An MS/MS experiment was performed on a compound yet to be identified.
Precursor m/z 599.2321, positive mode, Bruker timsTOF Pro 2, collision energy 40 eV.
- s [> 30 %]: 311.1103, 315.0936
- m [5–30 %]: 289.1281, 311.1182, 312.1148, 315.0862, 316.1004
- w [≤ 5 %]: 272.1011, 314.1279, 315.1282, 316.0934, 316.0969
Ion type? [2M+Na]+. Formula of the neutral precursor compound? C14H16N4O3. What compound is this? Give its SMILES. NC(=O)C1CCN(C(=O)c2cc(-c3ccco3)[nH]n2)CC1.
